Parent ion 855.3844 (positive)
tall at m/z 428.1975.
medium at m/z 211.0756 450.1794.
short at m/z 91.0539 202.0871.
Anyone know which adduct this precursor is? [2M+H]+
State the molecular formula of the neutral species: C26H25N3O3
Best-matching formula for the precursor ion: C52H51N6O6+
Note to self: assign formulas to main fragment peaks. 428.1975 C26H26N3O3+; 211.0756 C14H11O2+
Rings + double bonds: 16
Proposed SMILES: O=C(c1cccc(OCc2ccccc2)c1)N1CCC(n2c(=O)[nH]c3ccccc32)CC1
Instrument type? Bruker timsTOF Pro 2
Energy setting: 40 eV
Collision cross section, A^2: 284.2
